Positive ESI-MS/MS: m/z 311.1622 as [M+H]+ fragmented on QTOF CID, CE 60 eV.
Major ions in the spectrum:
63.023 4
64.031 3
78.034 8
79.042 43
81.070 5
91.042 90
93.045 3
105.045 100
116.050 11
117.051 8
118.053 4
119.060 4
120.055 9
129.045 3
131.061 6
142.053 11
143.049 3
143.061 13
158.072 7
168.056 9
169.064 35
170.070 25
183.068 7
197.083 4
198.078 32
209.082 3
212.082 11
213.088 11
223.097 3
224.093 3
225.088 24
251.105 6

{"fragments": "251.105 C13H11N6+; 225.088 C11H9N6+; 213.088 C10H9N6+; 198.078 C10H8N5+; 183.068 C10H7N4+; 81.070 C6H9+; 79.042 C5H5N+; 78.034 C5H4N+", "formula": "C16H18N6O", "rdbe": "11", "smiles": "CC1COC(CNc2ccc3nnc(-c4ccncc4)n3n2)C1", "name": "N-[(4-methyloxolan-2-yl)methyl]-3-(pyridin-4-yl)-[1,2,4]triazolo[4,3-b]pyridazin-6-amine"}
